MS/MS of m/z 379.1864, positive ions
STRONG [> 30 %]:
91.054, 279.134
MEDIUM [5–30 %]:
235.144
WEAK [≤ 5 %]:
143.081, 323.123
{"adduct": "[M+H]+", "candidate_formulas": "C19H26N2O6 (+0.1 ppm), C13H27N6O5P (+2.8 ppm), C12H29ClF2N6OS (+2.9 ppm), C17H31O7P (-4.3 ppm); 43 CHNOPSFCl formulas within 5 ppm", "formula": "C19H26N2O6", "precursor_ion": "C19H27N2O6+", "neutral_losses": "C5H8O2 (a Boc group, as isobutene + CO2) to 279.134", "smiles": "COC(=O)C1CC(NC(=O)OC(C)(C)C)CN1C(=O)OCc1ccccc1", "instrument": "Orbitrap ID-X", "collision_energy": "merged NCE 15/20/60"}
